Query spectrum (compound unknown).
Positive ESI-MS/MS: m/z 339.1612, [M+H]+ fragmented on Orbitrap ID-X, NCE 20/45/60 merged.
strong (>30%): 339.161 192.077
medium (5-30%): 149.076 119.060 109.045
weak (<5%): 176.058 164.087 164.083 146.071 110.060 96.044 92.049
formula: C19H19FN4O
groups: amide; primary amine; benzene ring; pyridine; pyrrolidine; imidazole; aryl fluoride
smiles: NCc1ccc2nc(C(=O)N3CCCC3c3ccc(F)cc3)cn2c1
